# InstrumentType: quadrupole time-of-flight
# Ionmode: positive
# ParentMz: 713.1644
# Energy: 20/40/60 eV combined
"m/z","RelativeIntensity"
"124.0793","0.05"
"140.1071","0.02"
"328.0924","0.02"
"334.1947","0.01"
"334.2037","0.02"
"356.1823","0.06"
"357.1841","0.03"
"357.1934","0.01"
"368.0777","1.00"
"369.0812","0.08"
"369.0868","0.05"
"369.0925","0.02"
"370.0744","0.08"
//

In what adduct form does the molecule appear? [2M+Na]+. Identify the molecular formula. C14H19NO7S. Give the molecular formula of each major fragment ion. 368.0777 C14H19NNaO7S+. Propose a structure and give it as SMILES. COC(=O)c1cc(S(=O)(=O)N2CCC(CC(=O)O)CC2)oc1C.
